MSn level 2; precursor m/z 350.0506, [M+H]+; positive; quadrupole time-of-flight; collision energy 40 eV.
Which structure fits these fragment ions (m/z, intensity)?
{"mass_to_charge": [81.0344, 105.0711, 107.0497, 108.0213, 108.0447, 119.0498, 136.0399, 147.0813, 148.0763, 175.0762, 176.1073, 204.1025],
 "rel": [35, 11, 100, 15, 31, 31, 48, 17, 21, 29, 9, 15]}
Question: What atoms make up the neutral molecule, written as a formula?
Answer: C15H16BrN3O2
Question: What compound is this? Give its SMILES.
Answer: O=C(c1ccc(Cn2cc(Br)cn2)o1)N1CCC12CCC2
